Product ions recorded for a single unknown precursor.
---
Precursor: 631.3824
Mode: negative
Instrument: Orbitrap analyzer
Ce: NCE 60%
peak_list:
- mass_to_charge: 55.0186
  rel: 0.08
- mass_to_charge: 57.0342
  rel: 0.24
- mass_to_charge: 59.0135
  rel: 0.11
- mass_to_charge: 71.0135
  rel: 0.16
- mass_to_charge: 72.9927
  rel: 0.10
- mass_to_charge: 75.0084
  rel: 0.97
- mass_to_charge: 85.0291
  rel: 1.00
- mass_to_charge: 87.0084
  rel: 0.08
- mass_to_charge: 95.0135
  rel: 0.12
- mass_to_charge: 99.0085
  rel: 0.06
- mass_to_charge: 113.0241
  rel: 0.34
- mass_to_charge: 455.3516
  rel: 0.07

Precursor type [M-H]-; M(neutral) = 631.3824 + 1.0073 = 632.3897 Da.
Neutral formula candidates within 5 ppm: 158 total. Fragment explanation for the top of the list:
C32H52N6O7 -0.1 ppm, 100%
C40H56O4S -0.4 ppm, 100%
C36H56O9 -4.4 ppm, 100%
Fragment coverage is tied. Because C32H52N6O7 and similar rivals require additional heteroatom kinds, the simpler C36H56O9 is chosen (-4.4 ppm; RDBE 9).
Interpreting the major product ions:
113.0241 C5H5O3-, loss of C31H50O6; hexuronic-acid or hexose ring fragment
95.0135 C5H3O2-, loss of C31H52O7
85.0291 C4H5O2-, loss of C32H50O7
75.0084 C2H3O3-, loss of C34H52O6
72.9927 C2HO3-, loss of C34H54O6
71.0135 C3H3O2-, loss of C33H52O7
59.0135 C2H3O2-, loss of C34H52O7; acetate or sugar cross-ring ion
57.0342 C3H5O-, loss of C33H50O8
55.0186 C3H3O-, loss of C33H52O8
Suggested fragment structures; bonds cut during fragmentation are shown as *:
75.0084 *OC(*)C(=O)O
72.9927 *OC(*)C(=O)O
Compound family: Lipids and lipid-like molecules > Prenol lipids > Terpene glycosides
Known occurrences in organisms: Hedera taurica, Aralia elata, Hedera helix and others
Compound: Calenduloside E. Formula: C36H56O9. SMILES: CC1(C)CCC2(C(=O)O)CCC3(C)C(=CCC4C5(C)CCC(OC6OC(C(=O)O)C(O)C(O)C6O)C(C)(C)C5CCC43C)C2C1.
